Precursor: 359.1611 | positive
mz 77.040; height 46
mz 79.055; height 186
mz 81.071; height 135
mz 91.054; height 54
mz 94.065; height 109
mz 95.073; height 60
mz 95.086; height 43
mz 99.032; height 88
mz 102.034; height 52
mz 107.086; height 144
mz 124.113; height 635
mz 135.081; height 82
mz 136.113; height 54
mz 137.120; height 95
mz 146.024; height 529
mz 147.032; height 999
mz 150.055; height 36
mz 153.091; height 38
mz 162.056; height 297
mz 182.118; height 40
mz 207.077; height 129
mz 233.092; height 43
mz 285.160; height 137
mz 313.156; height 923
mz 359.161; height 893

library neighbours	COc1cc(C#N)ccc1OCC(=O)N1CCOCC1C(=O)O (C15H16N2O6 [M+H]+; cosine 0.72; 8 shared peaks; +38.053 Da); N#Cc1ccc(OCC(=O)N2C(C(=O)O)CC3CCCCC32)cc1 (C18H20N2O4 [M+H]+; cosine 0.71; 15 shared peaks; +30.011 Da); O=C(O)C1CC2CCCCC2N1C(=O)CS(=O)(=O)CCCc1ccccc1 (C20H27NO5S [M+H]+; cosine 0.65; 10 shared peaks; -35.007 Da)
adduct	[M+H]+
neutral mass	358.1529
formula	C19H22N2O5
neutral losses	CH2O2 (formic acid (or H2O + CO)) to 313.156
rdbe	10
smiles	COc1cc(C#N)ccc1OCC(=O)N1C(C(=O)O)CC2CCCCC21
name	1-[2-(4-cyano-2-methoxyphenoxy)acetyl]-octahydro-1H-indole-2-carboxylic acid
instrument	Bruker timsTOF Pro 2
collision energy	20/40/60 eV combined
ccs	189.0
